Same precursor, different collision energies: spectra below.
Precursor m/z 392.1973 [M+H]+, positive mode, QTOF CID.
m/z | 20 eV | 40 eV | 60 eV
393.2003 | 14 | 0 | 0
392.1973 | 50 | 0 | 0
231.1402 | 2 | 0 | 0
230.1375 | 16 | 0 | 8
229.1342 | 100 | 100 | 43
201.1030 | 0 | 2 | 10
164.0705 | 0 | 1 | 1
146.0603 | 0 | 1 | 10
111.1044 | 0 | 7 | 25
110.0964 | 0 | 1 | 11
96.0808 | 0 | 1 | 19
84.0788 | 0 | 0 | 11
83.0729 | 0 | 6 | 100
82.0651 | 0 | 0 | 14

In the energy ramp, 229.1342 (C14H17N2O+) starts as the base peak and 83.0729 (C5H9N+) ends as it.
FORMULA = C23H25N3O3
SMILES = N#Cc1cccc(OCCN2CCCCC2C(=O)Nc2ccc3c(c2)CCO3)c1
NAME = 1-[2-(3-cyanophenoxy)ethyl]-N-(2,3-dihydro-1-benzofuran-5-yl)piperidine-2-carboxamide
